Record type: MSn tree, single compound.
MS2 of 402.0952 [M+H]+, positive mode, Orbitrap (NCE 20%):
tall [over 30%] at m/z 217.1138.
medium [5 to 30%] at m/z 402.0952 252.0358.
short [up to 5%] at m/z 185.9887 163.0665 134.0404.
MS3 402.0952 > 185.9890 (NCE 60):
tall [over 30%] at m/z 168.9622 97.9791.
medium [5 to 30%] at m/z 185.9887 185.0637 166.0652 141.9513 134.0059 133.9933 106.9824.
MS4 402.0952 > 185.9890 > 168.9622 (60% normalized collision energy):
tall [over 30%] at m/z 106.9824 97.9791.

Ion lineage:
C19H18ClFN5S+ -(C13H13FN2)-> C6H5ClN3S+ -(H3N)-> C6H2ClN2S+
Formula: C19H17ClFN5S
Smiles: N#Cc1cc(CN2CCC(Nc3ncnc4sc(Cl)cc34)CC2)ccc1F
